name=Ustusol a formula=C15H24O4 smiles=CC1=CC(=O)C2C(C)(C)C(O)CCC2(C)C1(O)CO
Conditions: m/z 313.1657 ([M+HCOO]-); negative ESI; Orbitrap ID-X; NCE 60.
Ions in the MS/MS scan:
ms2 <- data.frame(mz = c(237.1486, 235.1331, 222.1252, 221.1172, 206.0939, 165.0916, 149.0604, 135.0449, 122.0370, 97.0655, 97.0291, 44.9978),
  intensity = c(4, 2, 14, 5, 14, 10, 2, 2, 4, 3, 3, 100),
  ion = c("C14H21O3-", "C14H19O3-", "C13H18O3-", "C13H17O3-", "C12H14O3-", "C10H13O2-", "C9H9O2-", "C8H7O2-", "C7H6O2-", "C6H9O-", "C5H5O2-", NA))
